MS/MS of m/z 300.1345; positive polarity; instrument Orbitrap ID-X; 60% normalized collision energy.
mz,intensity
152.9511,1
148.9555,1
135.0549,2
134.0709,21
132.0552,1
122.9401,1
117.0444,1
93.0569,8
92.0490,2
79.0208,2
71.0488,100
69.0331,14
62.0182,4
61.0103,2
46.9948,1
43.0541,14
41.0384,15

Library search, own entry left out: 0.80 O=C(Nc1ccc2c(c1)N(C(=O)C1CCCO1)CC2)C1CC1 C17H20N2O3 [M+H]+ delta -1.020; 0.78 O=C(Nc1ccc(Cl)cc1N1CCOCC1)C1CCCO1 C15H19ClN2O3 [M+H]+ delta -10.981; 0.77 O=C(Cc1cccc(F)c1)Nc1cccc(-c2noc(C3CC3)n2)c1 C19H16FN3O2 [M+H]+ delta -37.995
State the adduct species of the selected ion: [M+H]+
Exact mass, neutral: 299.1270
Formula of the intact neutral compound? C16H17N3O3
Which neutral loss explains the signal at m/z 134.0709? C9H10O3
Write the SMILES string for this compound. O=C(Nc1cccc(-c2noc(C3CCCO3)n2)c1)C1CC1
